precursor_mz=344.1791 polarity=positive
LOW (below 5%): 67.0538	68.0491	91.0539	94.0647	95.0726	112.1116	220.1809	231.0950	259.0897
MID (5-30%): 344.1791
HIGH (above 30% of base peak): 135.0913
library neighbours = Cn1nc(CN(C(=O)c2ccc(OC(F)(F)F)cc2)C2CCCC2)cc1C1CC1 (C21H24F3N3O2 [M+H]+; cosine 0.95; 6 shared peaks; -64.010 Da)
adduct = [M+H]+
candidate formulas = C19H25N3OS (0.0 ppm), C10H25N5O8 (+4.4 ppm), C10H26ClN7O4 (-4.8 ppm); 22 CHNOPSFCl formulas within 5 ppm
formula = C19H25N3OS
rdbe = 9
smiles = C1(N(Cc2cc(C3CC3)n(C)n2)C(=O)Cc2cccs2)CCCC1
instrument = Orbitrap ID-X
collision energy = stepped or merged NCE 20/30/60
